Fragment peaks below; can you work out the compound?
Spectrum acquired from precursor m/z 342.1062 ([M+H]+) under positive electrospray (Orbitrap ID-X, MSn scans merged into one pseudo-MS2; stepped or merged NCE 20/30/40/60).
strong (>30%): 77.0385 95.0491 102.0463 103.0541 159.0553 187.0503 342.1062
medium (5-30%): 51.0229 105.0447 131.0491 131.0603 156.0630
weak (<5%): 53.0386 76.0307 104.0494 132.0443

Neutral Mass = 341.0987
Diagnostic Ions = 77.0385 = phenyl
Formula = C15H14F3N3O3
Rdbe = 9
Groups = amide; benzene ring; morpholine; trifluoromethyl
Smiles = O=C(Cc1n[nH]c(=O)c2ccccc12)N1CCOC(C(F)(F)F)C1
